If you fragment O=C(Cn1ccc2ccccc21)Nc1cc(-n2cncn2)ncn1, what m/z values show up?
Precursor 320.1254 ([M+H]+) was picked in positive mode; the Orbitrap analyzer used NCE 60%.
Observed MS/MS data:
>30% at m/z 130.0648.
5-30% at m/z 136.0615, 148.0615, 176.0567.
<5% at m/z 103.0539, 118.0648, 158.0598, 163.0724.
